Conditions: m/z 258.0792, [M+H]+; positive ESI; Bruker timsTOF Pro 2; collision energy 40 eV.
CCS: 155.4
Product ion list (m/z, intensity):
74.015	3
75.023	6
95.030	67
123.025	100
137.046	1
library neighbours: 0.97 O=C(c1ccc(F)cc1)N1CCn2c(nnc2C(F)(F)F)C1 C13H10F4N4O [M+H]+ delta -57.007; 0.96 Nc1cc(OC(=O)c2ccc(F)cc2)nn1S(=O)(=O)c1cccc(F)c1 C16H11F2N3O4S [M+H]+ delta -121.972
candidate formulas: C14H12ClN3 (-0.2 ppm), C12H8FN5O (+2.5 ppm), C12H16FNS2 (+4.3 ppm), C11H13ClFN3O (-4.6 ppm), C9H14F3NO2S (+8.5 ppm); 23 CHNOPSFCl formulas within 10 ppm
formula: C12H8FN5O
precursor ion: C12H9FN5O+
rdbe: 11
smiles: O=C(Nc1ccnc2ncnn12)c1ccc(F)cc1
name: 4-fluoro-N-{[1,2,4]triazolo[1,5-a]pyrimidin-7-yl}benzamide
